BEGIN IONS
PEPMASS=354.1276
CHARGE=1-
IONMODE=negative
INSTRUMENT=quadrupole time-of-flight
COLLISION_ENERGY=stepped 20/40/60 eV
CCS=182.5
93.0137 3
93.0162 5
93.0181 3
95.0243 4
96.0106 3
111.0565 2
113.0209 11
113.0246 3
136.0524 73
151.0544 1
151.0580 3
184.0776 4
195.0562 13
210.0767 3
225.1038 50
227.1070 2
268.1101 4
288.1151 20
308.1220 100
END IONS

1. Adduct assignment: [M+HCOO]-
2. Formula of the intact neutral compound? C15H17F2N3O2
3. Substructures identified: urea, benzene ring, aryl fluoride
4. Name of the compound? 1-[1-(2,4-difluorophenyl)propyl]-3-[(3-methyl-1,2-oxazol-5-yl)methyl]urea
5. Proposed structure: C(NC(=O)NC(CC)c1ccc(F)cc1F)c1cc(C)no1
